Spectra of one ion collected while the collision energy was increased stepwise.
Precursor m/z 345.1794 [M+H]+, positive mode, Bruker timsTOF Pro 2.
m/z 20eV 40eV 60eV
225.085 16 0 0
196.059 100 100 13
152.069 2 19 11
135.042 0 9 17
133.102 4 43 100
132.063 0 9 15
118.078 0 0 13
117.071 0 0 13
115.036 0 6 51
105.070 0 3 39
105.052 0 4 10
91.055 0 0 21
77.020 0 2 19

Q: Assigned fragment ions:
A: 225.085 C8H12F3N2O2+; 196.059 C7H9F3NO2+; 152.069 C6H9F3N+; 135.042 C6H6F3+; 132.063 C6H8F2N+; 118.078 C9H10+; 117.071 C6H10FO+; 115.036 C6H5F2+
Q: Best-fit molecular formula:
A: C17H23F3N2O2
Q: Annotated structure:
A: Cc1cc(C)c(CNC(=O)N2CCC(O)(C(F)(F)F)CC2)c(C)c1
